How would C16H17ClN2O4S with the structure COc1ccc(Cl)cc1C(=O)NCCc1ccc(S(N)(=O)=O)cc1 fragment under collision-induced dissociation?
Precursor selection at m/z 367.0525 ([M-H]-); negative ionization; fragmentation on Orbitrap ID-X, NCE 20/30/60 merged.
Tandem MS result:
41.9981 11
63.9620 3
78.9729 4
126.9951 28
151.9904 4
154.0087 6
170.0012 100
367.0522 13
